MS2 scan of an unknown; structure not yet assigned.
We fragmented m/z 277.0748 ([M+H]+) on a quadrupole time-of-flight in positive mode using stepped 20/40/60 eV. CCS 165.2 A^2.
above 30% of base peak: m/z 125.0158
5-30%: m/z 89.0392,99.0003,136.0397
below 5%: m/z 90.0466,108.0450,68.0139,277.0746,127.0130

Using [M+H]+, the arithmetic 277.0748 - 1.0073 gives 276.0675 Da for M.
Elemental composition C14H13ClN2O2 (+3.5 ppm, RDBE 9), picked from 43 formulas within 10 ppm.
MS2 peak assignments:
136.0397 C7H6NO2+, loss of C7H8ClN
125.0158 C7H6Cl+, loss of C7H8N2O2; chlorobenzyl
108.0450 C6H6NO+, loss of C8H8ClNO
90.0466 C7H6+, loss of C7H8ClN2O2
89.0392 C7H5+, loss of C7H9ClN2O2
Structural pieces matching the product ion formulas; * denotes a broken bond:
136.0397 *C(=O)c1conc1C1CC1
125.0158 *Cc1ccc(Cl)cc1
108.0450 *c1conc1C1CC1
90.0466 *Cc1ccc(*)cc1
The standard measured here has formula C14H13ClN2O2 and structure O=C(NCc1ccc(Cl)cc1)c1conc1C1CC1.
